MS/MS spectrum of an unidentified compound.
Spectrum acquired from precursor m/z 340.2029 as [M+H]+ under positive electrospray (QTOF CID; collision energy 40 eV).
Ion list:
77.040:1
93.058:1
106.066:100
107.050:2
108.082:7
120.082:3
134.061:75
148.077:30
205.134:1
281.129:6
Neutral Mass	339.1947
Precursor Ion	C20H26N3O2+
Fragments	148.077 C9H10NO+, 134.061 C8H8NO+, 106.066 C7H8N+
Formula	C20H25N3O2
Rdbe	10
Groups	amide, aniline nitrogen, benzene ring
Smiles	CC(=O)Nc1ccc(CNc2ccc(C(=O)NC(C)C)c(C)c2)cc1
